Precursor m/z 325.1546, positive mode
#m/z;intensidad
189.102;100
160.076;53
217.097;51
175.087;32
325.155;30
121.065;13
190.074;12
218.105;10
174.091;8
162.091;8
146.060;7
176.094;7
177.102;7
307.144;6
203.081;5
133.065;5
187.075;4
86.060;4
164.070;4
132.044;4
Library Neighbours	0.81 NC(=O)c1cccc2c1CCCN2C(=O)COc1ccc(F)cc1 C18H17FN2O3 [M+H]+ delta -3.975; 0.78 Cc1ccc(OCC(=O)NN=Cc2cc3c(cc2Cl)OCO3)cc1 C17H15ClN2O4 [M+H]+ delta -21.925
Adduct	[M+H]+
Neutral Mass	324.1474
Candidate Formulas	C19H20N2O3 (-0.2 ppm), C11H21F5N2O3 (+0.3 ppm), C11H22ClFN6O2 (-1.1 ppm); 20 CHNOPSFCl formulas within 5 ppm
Formula	C19H20N2O3
Smiles	Cc1ccc(OCC(=O)NN=C2CCOc3c(C)cccc32)cc1
Instrument	Orbitrap ID-X
Collision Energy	NCE 30
